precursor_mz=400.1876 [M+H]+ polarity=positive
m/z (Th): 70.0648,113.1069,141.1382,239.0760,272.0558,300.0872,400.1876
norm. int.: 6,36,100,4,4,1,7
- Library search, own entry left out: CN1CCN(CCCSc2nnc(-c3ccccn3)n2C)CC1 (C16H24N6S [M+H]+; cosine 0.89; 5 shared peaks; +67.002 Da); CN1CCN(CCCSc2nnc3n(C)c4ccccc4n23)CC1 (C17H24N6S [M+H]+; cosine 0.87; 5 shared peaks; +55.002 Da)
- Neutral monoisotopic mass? 399.1803
- Which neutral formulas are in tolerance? C16H28F3N3O3S (-0.1 ppm), C22H29N3S2 (+0.1 ppm), C27H23F2N (+1.2 ppm), C12H30N7O4PS (-3.6 ppm), C15H26N7O4P (+4.8 ppm); 44 CHNOPSFCl formulas within 5 ppm
- Molecular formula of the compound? C22H29N3S2
- Unsaturation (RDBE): 10
- Report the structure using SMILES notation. CCSc1ccc2c(c1)N(CCCN1CCN(C)CC1)c1ccccc1S2
- Known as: thiethylperazine
- Instrument: Orbitrap ID-X
- CE: NCE 30
